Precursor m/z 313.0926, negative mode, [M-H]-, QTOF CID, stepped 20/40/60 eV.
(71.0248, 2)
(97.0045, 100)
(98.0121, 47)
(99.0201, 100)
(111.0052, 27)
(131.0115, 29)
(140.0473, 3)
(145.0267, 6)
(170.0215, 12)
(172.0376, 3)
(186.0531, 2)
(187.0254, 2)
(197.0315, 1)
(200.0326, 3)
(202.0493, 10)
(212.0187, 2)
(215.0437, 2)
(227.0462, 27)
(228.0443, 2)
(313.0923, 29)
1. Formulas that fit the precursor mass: C12H20F2O5S (-0.2 ppm), C16H15FN4S (-0.9 ppm), C10H14F4N4O3 (-1.0 ppm), C13H13F3N4O2 (+2.6 ppm), C9H20Cl2N6O2 (-8.3 ppm); 53 CHNOPSFCl formulas within 10 ppm
2. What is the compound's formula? C13H13F3N4O2
3. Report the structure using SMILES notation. Cc1noc(CNC(=O)N(C)Cc2cc(F)c(F)c(F)c2)n1
